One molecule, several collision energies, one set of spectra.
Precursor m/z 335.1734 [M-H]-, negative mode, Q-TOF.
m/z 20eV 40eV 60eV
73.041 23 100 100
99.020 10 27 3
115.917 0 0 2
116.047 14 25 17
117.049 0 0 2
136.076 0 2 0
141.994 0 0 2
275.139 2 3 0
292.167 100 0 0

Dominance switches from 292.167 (C15H22N3O3-) to 73.041 (C2H5N2O-) across the collision energy range.
{"fragments": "292.167 C15H22N3O3-, 116.047 C3H6N3O2-, 99.020 C3H3N2O2-, 73.041 C2H5N2O-", "formula": "C16H24N4O4", "smiles": "CC(C)(C)OCc1cccc(CNC(=O)NC(C(N)=O)C(N)=O)c1", "name": "2-{[({3-[(tert-butoxy)methyl]phenyl}methyl)carbamoyl]amino}propanediamide"}
